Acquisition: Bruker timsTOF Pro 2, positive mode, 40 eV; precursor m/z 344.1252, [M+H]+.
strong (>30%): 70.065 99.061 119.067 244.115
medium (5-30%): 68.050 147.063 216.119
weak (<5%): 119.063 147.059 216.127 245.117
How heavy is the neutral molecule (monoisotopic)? 343.1166. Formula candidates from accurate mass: C10H14F5N7O (-0.2 ppm), C16H23FNO2PS (+2.4 ppm), C13H13F4N7 (+3.1 ppm), C15H19F2N3O2S (+3.8 ppm), C12H23F2N3O2S2 (-6.0 ppm); 66 CHNOPSFCl formulas within 10 ppm. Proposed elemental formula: C15H19F2N3O2S. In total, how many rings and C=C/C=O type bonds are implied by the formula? 7. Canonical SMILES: O=C(Nc1nccs1)C1CCCN1C(=O)C1CCC(F)(F)CC1.
